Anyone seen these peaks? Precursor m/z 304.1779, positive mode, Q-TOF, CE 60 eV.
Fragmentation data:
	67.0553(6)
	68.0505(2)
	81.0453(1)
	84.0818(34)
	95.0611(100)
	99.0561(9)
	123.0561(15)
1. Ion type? [M+H]+
2. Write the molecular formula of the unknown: C15H21N5O2
3. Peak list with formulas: 123.0561 C6H7N2O+, 95.0611 C5H7N2+, 84.0818 C5H10N+
4. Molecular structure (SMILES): C1CC(NC(=O)Cc2ccnn2C)C(Oc2cnn(C)c2)C1
5. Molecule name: N-[(1S,2R)-2-[(1-methyl-1H-pyrazol-4-yl)oxy]cyclopentyl]-2-(1-methyl-1H-pyrazol-5-yl)acetamide
